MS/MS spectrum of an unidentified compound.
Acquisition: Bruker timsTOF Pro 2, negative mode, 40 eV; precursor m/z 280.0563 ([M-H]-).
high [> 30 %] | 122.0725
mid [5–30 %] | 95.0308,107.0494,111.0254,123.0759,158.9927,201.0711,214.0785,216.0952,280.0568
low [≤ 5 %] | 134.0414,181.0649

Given [M-H]-, one obtains M = 280.0563 + 1.0073 = 281.0636 Da.
Formula: C12H12FN3O2S, +0.5 ppm, RDBE 8 (one of 37 candidates at 10 ppm).
Diagnostic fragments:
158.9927 C6H4FO2S-, loss of C6H7N3
122.0725 C6H8N3-, loss of C6H3FO2S
95.0308 C6H4F-, loss of C6H7N3O2S
We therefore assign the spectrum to CCc1ncc(NS(=O)(=O)c2cccc(F)c2)cn1, a compound of formula C12H12FN3O2S.
